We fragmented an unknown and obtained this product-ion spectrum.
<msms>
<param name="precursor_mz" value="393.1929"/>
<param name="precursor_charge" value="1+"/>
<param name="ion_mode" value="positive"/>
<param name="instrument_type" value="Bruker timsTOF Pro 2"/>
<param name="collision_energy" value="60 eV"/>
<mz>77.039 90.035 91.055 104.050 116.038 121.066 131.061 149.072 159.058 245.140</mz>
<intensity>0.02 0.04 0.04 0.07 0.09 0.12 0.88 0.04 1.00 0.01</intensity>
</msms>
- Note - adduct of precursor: [M+H]+
- Enter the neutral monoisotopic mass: 392.1848
- Looking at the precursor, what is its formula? C22H25N4O3+
- Annotated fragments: 159.058 C9H7N2O+, 131.061 C8H7N2+, 121.066 C8H9O+
- What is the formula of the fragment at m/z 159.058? C9H7N2O+
- Precursor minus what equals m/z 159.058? C13H18N2O2
- Structurally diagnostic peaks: 91.055 = benzyl/tropylium
- Formula: C22H24N4O3
- Total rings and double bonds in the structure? 13
- Substructures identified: amide, methoxy, benzene ring, piperazine, imidazole
- Deduced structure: c1(C(=O)N2CCN(C(=O)Cc3cccc(OC)c3)CC2)ccc2c(c1)ncn2C
